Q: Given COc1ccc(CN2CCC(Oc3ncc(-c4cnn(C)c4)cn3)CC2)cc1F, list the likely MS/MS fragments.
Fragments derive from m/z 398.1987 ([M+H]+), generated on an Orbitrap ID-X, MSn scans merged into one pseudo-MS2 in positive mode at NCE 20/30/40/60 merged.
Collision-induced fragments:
peak(315.1251, 7.5) peak(139.0553, 100.0)[C8H8FO+] peak(105.0334, 9.5)[C7H5O+] peak(96.0369, 28.9)[C6H5F+] peak(95.0491, 14.4)[C6H7O+] peak(77.0385, 28.3)[C6H5+] peak(70.0212, 6.1) peak(51.0229, 32.5)[C4H3+]
